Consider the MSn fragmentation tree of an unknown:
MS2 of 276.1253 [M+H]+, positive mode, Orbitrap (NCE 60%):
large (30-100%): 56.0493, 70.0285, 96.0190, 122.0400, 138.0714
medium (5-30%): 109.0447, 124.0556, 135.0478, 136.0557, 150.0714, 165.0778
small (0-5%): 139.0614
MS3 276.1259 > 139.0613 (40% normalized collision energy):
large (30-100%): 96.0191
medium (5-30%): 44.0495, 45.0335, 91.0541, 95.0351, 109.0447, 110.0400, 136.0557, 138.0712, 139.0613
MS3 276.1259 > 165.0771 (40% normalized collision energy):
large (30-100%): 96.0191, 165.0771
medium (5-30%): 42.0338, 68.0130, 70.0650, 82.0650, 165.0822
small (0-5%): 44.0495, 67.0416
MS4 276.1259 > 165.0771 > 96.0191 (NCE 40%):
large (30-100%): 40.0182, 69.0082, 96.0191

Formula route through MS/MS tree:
C13H15FN5O+ -(C8H8FN)-> C5H7N4O+
C13H15FN5O+ -(C6H6FN)-> C7H9N4O+ -(C4H7N)-> C3H2N3O+
{"formula": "C13H14FN5O", "smiles": "O=C(c1cn[nH]n1)N1CCN(c2ccc(F)cc2)CC1"}
